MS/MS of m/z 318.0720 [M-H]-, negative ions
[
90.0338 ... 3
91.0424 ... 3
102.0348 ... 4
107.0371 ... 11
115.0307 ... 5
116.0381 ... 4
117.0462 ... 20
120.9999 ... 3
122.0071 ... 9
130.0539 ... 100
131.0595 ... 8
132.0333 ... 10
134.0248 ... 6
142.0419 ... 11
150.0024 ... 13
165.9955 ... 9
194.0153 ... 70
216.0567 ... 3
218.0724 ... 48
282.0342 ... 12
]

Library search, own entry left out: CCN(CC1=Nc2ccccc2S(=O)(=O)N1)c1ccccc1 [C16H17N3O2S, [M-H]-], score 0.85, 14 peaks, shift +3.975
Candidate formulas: C15H14FN3O2S (+0.6 ppm), C9H14ClN7O4 (-1.0 ppm), C18H13N3OS (+4.2 ppm), C15H11F2N3O3 (+7.6 ppm); 65 CHNOPSFCl formulas within 10 ppm
Elemental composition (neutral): C15H14FN3O2S
Precursor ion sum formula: C15H13FN3O2S-
Which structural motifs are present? aniline nitrogen; sulfonamide; benzene ring; aryl fluoride
Proposed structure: CN(CC1=Nc2ccccc2S(=O)(=O)N1)c1ccccc1F
Instrument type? Bruker timsTOF Pro 2
Energy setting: 60 eV
CCS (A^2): 169.9
